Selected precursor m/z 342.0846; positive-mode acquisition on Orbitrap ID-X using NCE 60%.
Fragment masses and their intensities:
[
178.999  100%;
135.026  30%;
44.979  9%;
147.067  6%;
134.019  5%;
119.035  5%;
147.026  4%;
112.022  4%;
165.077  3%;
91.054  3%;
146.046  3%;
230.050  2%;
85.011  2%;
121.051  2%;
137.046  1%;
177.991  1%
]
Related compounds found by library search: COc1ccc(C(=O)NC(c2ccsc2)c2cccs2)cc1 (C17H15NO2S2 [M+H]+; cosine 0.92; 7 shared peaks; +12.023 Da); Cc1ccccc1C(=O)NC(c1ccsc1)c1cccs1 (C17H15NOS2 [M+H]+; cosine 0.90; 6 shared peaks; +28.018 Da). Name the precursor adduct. [M+H]+. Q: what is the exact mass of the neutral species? 341.0769. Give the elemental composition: C16H15N5S2. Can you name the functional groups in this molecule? thiophene; imidazole; pyrimidine. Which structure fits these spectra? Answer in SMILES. CCn1cnc2c(NC(c3cccs3)c3cccs3)ncnc21.
